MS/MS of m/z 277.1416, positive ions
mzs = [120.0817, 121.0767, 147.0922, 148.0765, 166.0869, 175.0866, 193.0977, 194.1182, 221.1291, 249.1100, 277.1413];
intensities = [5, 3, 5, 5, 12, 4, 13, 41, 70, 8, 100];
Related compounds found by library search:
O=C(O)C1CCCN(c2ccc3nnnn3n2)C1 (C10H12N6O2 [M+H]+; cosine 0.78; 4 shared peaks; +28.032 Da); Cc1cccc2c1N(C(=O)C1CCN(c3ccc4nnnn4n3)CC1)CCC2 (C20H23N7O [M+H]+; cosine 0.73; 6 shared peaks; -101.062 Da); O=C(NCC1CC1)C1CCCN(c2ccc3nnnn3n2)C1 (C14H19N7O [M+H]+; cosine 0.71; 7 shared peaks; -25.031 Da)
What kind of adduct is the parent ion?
[M+H]+
Which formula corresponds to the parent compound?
C12H16N6O2
Give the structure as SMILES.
C1CC(C(=O)OCC)CN(c2ccc3nnnn3n2)C1
Which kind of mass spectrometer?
Bruker timsTOF Pro 2
Collision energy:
20 eV
CCS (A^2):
163.6
